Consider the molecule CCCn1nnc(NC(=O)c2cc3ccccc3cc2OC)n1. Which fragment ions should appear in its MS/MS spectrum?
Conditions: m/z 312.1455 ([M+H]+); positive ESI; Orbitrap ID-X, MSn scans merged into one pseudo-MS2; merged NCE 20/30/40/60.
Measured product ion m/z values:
185.0596 = 100 "C12H9O2+"
155.0602 = 36
145.0646 = 28 "C10H9O+"
127.0541 = 21 "C10H7+"
142.0412 = 20 "C10H6O+"
114.0462 = 14 "C9H6+"
312.1451 = 8 "C16H18N5O2+"
129.0697 = 7 "C10H9+"
